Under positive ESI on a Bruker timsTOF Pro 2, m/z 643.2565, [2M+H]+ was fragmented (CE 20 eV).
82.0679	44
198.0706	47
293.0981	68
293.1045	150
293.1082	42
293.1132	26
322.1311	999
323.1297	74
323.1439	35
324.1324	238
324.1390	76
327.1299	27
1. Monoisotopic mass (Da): 321.1244
2. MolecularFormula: C16H20ClN3O2
3. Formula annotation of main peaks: 322.1311 C16H21ClN3O2+
4. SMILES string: O=C(NC1C2CNCC21)N1CCOC(c2ccc(Cl)cc2)C1
5. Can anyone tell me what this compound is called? (2S)-N-[(1R,5S,6R)-3-azabicyclo[3.1.0]hexan-6-yl]-2-(4-chlorophenyl)morpholine-4-carboxamide
